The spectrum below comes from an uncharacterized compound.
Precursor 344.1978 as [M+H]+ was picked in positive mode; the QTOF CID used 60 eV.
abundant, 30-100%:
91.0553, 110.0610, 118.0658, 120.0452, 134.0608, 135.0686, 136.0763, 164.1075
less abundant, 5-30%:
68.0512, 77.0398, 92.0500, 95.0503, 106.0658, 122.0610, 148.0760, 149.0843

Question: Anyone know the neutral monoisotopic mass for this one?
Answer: 343.1896
Question: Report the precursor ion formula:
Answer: C19H26N3O3+
Question: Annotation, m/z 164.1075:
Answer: C10H14NO+
Question: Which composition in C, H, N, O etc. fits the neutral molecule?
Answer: C19H25N3O3
Question: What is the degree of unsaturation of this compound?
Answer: 9
Question: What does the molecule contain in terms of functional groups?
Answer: amide, aniline nitrogen, benzene ring, piperazine
Question: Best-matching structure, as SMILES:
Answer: CCOc1ccccc1N1CCN(C(=O)Cc2c(C)noc2C)CC1
